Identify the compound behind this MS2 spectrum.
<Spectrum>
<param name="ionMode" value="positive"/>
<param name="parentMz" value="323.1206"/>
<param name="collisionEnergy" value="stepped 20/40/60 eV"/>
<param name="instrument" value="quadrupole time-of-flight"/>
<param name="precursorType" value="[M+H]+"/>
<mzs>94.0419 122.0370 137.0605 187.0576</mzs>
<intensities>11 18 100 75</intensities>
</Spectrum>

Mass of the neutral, [M+H]+ basis: 323.1206 - 1.0073 = 322.1133 Da
Elemental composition C16H16F2N2O3 (+1.3 ppm, RDBE 9), picked from 61 formulas within 10 ppm.
Diagnostic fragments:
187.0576 C9H9F2O2+, loss of C7H8N2O
94.0419 C6H6O+, loss of C10H11F2N2O2
Pretty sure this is N-{[4-(difluoromethoxy)-3-methoxyphenyl]methyl}-6-methylpyridine-2-carboxamide, C16H16F2N2O3, SMILES COc1cc(CNC(=O)c2cccc(C)n2)ccc1OC(F)F.
